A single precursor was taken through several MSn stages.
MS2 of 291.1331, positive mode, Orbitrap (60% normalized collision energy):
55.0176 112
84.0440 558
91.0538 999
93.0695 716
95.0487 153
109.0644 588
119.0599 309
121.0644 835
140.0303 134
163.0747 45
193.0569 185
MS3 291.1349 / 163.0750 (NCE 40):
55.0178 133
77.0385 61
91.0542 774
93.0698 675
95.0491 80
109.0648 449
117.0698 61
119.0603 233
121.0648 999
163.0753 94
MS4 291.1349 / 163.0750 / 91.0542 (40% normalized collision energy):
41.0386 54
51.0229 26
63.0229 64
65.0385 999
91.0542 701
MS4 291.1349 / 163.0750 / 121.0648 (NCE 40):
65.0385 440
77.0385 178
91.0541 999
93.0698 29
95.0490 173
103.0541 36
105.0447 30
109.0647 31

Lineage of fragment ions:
C15H19N2O4+, minus C5H8N2O2 gives C10H11O2+, minus C3H4O2 gives C7H7+
C15H19N2O4+, minus C5H8N2O2 gives C10H11O2+, minus C2H2O gives C8H9O+
{"adduct": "[M+H]+", "formula": "C15H18N2O4", "smiles": "N1C(=O)CCC(NC(=O)CCOc2ccc(C)cc2)C1=O"}
